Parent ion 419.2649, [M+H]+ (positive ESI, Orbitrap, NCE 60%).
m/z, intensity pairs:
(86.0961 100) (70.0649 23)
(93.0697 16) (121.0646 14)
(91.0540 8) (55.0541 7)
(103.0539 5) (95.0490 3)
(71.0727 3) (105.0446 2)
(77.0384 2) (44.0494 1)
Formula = C22H34N4O4
Fragments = 93.0697 C7H9+, 86.0961 C5H12N+, 70.0649 C4H8N+
Diagnostic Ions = 70.0649 = pyrrolinium (proline/pyrrolidine immonium)
Rdbe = 8
Smiles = CC=CC=CC=CC(=O)N(C)C(C(=O)NC(C)C(=O)N1CCCC1C(N)=O)C(C)C
